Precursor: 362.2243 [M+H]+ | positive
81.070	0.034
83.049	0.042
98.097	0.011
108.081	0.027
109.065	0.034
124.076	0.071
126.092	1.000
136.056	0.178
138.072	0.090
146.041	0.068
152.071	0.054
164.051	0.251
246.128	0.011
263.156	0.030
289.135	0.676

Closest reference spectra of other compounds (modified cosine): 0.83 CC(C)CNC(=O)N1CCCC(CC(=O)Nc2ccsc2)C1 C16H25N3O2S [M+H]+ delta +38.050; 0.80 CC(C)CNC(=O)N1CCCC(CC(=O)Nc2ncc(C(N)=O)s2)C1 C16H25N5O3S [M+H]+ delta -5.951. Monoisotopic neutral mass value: 361.2166. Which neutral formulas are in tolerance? C15H31F4N3S (-1.3 ppm), C20H28FN3O2 (+1.3 ppm), C15H28F5N3O (+4.9 ppm), C15H31N5O3S (+6.3 ppm); 30 CHNOPSFCl formulas within 10 ppm. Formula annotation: C20H28FN3O2. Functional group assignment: amide, urea, benzene ring, piperidine, aryl fluoride. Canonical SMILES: CC(C)CNC(=O)N1CCCC(CC(=O)N2CCc3cc(F)ccc32)C1. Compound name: 3-[2-(5-fluoro-2,3-dihydro-1H-indol-1-yl)-2-oxoethyl]-N-(2-methylpropyl)piperidine-1-carboxamide. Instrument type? Bruker timsTOF Pro 2. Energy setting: 40 eV. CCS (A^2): 192.3.
